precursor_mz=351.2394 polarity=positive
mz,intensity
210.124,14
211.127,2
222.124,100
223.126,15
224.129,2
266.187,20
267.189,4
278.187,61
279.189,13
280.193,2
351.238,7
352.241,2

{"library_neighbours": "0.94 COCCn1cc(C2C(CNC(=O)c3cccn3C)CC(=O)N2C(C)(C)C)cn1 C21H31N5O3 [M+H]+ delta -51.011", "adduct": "[M+H]+", "formula": "C18H30N4O3", "precursor_ion": "C18H31N4O3+", "groups": "amide; lactam; methoxy; pyrazole", "smiles": "CCC(=O)NCC1CC(=O)N(C(C)(C)C)C1c1cnn(CCOC)c1", "instrument": "Bruker timsTOF Pro 2", "collision_energy": "20 eV", "ccs": "188.9"}
